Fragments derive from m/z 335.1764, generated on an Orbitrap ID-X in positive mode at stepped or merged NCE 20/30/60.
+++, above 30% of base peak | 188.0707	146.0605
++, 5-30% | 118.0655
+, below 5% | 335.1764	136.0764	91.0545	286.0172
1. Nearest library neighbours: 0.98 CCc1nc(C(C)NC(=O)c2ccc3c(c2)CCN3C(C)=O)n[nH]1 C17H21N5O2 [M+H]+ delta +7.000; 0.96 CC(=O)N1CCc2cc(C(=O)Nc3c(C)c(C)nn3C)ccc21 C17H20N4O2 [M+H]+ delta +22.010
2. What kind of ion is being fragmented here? [M+H-H2O]+
3. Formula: C21H24N2O3
4. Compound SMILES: CC(=O)N1CCc2cc(C(=O)NCC(O)c3cc(C)cc(C)c3)ccc21
